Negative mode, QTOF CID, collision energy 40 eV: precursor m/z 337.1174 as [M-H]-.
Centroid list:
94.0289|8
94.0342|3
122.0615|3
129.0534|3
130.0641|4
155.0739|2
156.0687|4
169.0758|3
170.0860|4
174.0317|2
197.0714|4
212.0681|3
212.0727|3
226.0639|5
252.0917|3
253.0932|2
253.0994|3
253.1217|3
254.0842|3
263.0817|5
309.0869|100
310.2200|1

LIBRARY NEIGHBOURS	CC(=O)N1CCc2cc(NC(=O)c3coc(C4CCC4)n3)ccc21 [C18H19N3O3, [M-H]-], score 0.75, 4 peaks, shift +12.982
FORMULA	C17H17F3N2O2
SMILES	O=C(Nc1ccc(CCC(F)(F)F)cc1)c1coc(C2CCC2)n1
NAME	2-cyclobutyl-N-[4-(3,3,3-trifluoropropyl)phenyl]-1,3-oxazole-4-carboxamide
